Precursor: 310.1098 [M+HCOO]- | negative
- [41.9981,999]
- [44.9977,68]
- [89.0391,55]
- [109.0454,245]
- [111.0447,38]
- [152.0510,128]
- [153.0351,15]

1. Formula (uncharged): C14H16FNO3
2. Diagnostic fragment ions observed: 41.9981 = cyanate
3. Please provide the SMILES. Cc1ccc(F)cc1C(=O)NC1CCC(C(=O)O)C1
4. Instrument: Orbitrap ID-X
5. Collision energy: NCE 60%
